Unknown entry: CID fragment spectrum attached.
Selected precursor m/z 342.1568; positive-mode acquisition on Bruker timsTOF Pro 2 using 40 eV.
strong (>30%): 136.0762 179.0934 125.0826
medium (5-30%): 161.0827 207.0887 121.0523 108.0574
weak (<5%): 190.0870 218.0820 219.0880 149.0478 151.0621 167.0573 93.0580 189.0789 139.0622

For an [M+H]+ ion, the uncharged species has mass 342.1568 - 1.0073 = 341.1495 Da.
Elemental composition C17H19N5O3 (+2.2 ppm, RDBE 11), picked from 43 formulas within 10 ppm.
Product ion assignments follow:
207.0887 C9H11N4O2+, loss of C8H9NO
179.0934 C8H11N4O+, loss of C9H9NO2
161.0827 C8H9N4+, loss of C9H11NO3
136.0762 C8H10NO+, loss of C9H10N4O2
125.0826 C5H9N4+, loss of C12H11NO3
121.0523 C5H5N4+, loss of C12H15NO3
108.0574 C5H6N3+, loss of C12H14N2O3
Which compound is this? N-(4-cyclopropyl-4H-1,2,4-triazol-3-yl)-1-(4-methoxyphenyl)-5-oxopyrrolidine-3-carboxamide, C17H19N5O3, SMILES COc1ccc(N2CC(C(=O)Nc3nncn3C3CC3)CC2=O)cc1.
